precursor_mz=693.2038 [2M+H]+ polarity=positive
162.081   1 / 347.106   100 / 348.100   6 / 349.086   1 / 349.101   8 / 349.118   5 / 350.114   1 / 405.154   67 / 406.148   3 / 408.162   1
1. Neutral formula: C17H18N2O4S
2. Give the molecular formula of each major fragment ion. 347.106 C17H19N2O4S+
3. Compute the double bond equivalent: 10
4. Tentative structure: CCOc1ccc(S(=O)(=O)Nc2ccc3c(c2)CCC(=O)N3)cc1
5. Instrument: Bruker timsTOF Pro 2
6. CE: 20 eV
7. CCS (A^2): 266.2
